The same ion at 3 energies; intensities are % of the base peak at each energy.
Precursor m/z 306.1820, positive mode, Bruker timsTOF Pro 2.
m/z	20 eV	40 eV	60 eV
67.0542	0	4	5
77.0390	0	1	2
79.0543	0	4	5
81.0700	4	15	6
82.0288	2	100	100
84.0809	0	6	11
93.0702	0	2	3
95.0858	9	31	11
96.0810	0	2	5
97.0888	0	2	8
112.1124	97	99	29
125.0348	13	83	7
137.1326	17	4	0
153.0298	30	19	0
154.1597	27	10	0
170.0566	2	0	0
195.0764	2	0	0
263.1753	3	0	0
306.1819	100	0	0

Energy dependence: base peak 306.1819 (C16H24N3O3+) at low CE -> 82.0288 (C4H4NO+) at high CE.
Adduct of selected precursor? [M+H]+
What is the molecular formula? C16H23N3O3
Give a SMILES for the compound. C=CCC1N(C(=O)Cn2ccc(=O)[nH]c2=O)CCCC1(C)C
